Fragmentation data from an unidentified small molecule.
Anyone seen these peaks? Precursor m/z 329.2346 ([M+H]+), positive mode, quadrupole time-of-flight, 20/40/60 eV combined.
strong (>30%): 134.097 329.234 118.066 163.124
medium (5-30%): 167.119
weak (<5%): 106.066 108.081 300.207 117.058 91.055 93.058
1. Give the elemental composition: C19H28N4O
2. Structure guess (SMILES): CCc1cccnc1C(C)NCC1CCCOC1c1ccnn1C
3. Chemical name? [1-(3-ethylpyridin-2-yl)ethyl]({[(2R,3S)-2-(1-methyl-1H-pyrazol-5-yl)oxan-3-yl]methyl})amine
